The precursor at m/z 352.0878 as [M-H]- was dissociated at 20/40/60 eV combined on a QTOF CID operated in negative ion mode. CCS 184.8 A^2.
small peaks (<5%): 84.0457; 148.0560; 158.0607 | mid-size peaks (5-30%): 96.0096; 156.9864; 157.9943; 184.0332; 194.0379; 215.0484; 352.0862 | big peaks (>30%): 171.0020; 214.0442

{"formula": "C16H17ClFN3O3", "name": "2-(3-chloro-4-fluorophenyl)-N-[(3-methyl-1,2-oxazol-5-yl)methyl]morpholine-4-carboxamide", "smiles": "Cc1cc(CNC(=O)N2CCOC(c3ccc(F)c(Cl)c3)C2)on1"}
